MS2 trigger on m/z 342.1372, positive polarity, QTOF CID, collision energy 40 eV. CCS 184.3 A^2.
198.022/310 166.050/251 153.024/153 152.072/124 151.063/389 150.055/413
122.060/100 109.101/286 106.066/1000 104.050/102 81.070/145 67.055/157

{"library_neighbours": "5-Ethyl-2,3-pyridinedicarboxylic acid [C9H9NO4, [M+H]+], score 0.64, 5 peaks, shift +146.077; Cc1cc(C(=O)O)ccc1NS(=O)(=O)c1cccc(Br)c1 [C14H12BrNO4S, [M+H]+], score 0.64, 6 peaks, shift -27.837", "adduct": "[M+H]+", "candidate_formulas": "C16H23NO5S (+0.7 ppm), C17H24FNOS2 (+4.7 ppm), C14H20ClF4N3 (+5.1 ppm), C13H22ClF2N3O3 (-5.4 ppm); 53 CHNOPSFCl formulas within 10 ppm", "formula": "C16H23NO5S", "precursor_ion": "C16H24NO5S+", "fragments": "198.022 C8H8NO3S+; 152.072 C8H10NO2+; 151.063 C8H9NO2+; 150.055 C8H8NO2+; 109.101 C8H13+; 106.066 C7H8N+; 81.070 C6H9+; 67.055 C5H7+", "smiles": "CC1(C)CCCC(CS(=O)(=O)Nc2ccc(CC(=O)O)cc2)O1"}
